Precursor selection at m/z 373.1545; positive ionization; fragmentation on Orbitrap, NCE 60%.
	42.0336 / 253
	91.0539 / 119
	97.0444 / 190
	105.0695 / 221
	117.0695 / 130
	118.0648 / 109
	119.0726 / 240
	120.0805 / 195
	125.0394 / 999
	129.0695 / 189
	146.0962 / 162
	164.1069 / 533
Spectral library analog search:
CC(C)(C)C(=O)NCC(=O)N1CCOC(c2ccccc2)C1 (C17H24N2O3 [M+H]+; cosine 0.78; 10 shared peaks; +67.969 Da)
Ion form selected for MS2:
[M+H]+
Give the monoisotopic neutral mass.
372.1485
From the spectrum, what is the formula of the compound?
C20H21FN2O4
Which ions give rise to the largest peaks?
164.1069 C10H14NO+; 129.0695 C10H9+; 125.0394 C7H6FO+; 120.0805 C8H10N+; 119.0726 C8H9N+; 105.0695 C8H9+; 97.0444 C6H6F+; 42.0336 C2H4N+
Which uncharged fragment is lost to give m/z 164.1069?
C10H8FNO3
Elucidated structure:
O=C(COc1ccc(F)cc1)NCC(=O)N1CCOC(c2ccccc2)C1
